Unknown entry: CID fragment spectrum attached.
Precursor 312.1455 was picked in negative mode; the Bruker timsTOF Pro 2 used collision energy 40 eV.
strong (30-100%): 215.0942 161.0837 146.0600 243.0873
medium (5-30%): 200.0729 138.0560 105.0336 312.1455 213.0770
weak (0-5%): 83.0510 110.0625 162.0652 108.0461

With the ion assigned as [M-H]-, the free molecule has mass 312.1455 + 1.0073 = 313.1528.
Considering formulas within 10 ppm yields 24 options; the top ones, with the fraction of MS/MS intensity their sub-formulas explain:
C16H19N5O2 -3.5 ppm, 99%
C8H21ClFN9O -4.4 ppm, 95%
C16H24FNO2S +5.1 ppm, 97%
C14H24N3O3P -8.8 ppm, 96%
C15H24ClN3O2 -9.4 ppm, 95%
Fragment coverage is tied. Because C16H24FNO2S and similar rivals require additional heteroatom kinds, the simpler C16H19N5O2 is chosen (-3.5 ppm; RDBE 10).
Top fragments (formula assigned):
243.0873 C12H11N4O2-, loss of C4H7N
215.0942 C11H11N4O-, loss of C5H7NO
213.0770 C11H9N4O-, loss of C5H9NO
161.0837 C8H9N4-, loss of C8H9NO2
138.0560 C7H8NO2-, loss of C9H10N4
105.0336 C7H5O-, loss of C9H13N5O
83.0510 C5H7O-, loss of C11H11N5O
Each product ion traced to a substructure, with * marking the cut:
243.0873 *C(=O)CC(*)C(=O)Nc1cnc2c(c1)c(C)nn2C
161.0837 *Nc1cnc2c(c1)c(C)nn2C
Record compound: 1-cyclopropyl-N-{1,3-dimethyl-1H-pyrazolo[3,4-b]pyridin-5-yl}-5-oxopyrrolidine-3-carboxamide [C16H19N5O2] n1(C)nc(C)c2cc(NC(=O)C3CC(=O)N(C4CC4)C3)cnc21
